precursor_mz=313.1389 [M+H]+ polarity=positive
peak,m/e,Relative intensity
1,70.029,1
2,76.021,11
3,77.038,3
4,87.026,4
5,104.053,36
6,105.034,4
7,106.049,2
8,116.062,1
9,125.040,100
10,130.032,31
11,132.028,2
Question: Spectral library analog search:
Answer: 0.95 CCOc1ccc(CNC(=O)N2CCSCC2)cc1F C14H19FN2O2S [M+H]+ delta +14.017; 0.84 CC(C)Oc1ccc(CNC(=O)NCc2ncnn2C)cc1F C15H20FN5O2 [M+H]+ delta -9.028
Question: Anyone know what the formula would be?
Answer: C15H21FN2O2S
Question: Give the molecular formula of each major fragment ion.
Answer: 130.032 C5H8NOS+, 125.040 C7H6FO+, 104.053 C4H10NS+
Question: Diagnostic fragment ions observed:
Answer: 77.038 = phenyl
Question: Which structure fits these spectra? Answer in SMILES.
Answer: C(=O)(NCc1ccc(OC(C)C)c(F)c1)N1CCSCC1
Question: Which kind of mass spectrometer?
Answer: Bruker timsTOF Pro 2
Question: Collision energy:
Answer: 40 eV
Question: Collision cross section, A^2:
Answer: 179.1
